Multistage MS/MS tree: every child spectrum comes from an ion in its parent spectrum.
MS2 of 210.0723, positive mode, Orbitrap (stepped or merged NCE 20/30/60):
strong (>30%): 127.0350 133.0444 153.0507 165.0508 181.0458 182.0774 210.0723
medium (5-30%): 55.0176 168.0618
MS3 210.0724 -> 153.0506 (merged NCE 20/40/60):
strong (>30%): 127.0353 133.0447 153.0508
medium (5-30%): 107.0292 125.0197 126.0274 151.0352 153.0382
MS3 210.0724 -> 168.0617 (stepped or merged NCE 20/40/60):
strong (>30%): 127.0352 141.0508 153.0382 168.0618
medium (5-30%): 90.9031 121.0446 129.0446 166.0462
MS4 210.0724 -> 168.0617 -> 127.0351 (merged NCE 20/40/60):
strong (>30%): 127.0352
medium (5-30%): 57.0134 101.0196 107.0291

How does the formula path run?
C11H10F2NO+ -(C2H3NO)-> C9H7F2+
C11H10F2NO+ -(C2H2O)-> C9H8F2N+ -(C2H3N)-> C7H5F2+
Question: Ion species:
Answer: [M+H-H2O]+
Question: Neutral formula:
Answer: C11H11F2NO2
Question: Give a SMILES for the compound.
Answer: O=C(O)C1CNCC1c1ccc(F)cc1F
Question: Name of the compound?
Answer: (3S,4R)-4-(2,4-DIFLUOROPHENYL)PYRROLIDINE-3-CARBOXYLIC ACID
